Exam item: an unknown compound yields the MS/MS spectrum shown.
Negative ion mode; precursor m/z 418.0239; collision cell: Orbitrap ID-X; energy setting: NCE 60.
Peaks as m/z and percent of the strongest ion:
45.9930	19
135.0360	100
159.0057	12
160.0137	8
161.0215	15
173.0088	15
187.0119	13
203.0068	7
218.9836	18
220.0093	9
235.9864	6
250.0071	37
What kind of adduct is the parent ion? [M-H]-. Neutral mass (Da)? 419.0311. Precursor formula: C14H8F4N5O4S-. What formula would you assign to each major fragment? 45.9930 NO2-. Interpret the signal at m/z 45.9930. NO2-. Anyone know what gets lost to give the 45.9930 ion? C14H8F4N4O2S. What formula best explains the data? C14H9F4N5O4S. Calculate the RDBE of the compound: 11. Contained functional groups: aniline nitrogen; nitro; benzene ring; trifluoromethyl; aryl fluoride. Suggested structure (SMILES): O=[N+]([O-])c1cc(C(F)(F)F)cc([N+](=O)[O-])c1NNC(=S)Nc1ccc(F)cc1.
